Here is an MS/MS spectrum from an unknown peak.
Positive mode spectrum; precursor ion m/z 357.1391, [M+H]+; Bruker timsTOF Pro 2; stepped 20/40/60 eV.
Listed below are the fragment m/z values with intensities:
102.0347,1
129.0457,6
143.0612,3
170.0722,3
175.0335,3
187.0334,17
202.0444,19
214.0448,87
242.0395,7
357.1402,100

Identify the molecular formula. C18H20N4O2S
In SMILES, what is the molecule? O=C(Cn1c(-c2cscn2)nc2ccccc21)NCC1CCOCC1
